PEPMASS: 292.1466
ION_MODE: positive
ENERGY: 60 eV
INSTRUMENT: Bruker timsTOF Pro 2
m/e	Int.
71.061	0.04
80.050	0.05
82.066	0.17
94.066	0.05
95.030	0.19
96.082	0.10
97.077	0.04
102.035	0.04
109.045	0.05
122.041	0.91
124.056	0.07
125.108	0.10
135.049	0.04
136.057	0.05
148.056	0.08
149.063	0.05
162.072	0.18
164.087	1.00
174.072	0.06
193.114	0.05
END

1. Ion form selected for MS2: [M+H]+
2. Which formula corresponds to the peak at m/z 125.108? C7H13N2+
3. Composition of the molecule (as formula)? C15H18FN3O2
4. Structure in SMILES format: O=C1CN(C2CCCN(c3ccccc3F)C2=O)CCN1
